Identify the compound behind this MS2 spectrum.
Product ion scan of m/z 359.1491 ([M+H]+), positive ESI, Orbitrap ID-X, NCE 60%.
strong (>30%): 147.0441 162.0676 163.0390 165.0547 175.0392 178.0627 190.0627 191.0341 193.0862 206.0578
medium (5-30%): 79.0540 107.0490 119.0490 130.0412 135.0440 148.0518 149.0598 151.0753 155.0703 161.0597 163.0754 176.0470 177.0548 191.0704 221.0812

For [M+H]+ the neutral molecule weighs 359.1491 - 1.0073 = 358.1418.
Note: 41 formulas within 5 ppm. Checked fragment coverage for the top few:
C20H22O6 +0.5 ppm, 100%
C18H24F2O3S +1.1 ppm, 96%
C13H22N6O4S -1.4 ppm, 100%
C14H23N4O5P +3.4 ppm, 100%
Result: C20H22O6 (+0.5 ppm, RDBE 10). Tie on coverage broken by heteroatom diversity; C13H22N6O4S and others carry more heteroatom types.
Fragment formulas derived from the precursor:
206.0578 C11H10O4+, loss of C9H13O2
193.0862 C11H13O3+, loss of C9H10O3
190.0627 C11H10O3+, loss of C9H13O3
178.0627 C10H10O3+, loss of C10H13O3
175.0392 C10H7O3+, loss of C10H16O3
165.0547 C9H9O3+, loss of C11H14O3
163.0390 C9H7O3+, loss of C11H16O3; caffeoyl acylium
162.0676 C10H10O2+, loss of C10H13O4
147.0441 C9H7O2+, loss of C11H16O4; coumaroyl acylium
Substructures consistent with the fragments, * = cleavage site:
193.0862 *C=Cc1cc(OC)c(OC)c(OC)c1
190.0627 *C=CC(=O)c1ccc(OC)c(OC)c1
165.0547 *C(=O)c1ccc(OC)c(OC)c1
163.0390 *C(=O)c1ccc(OC)c(OC)c1
It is MD2-IN-1, C20H22O6; SMILES string COc1ccc(C(=O)C=Cc2cc(OC)c(OC)c(OC)c2)cc1OC.
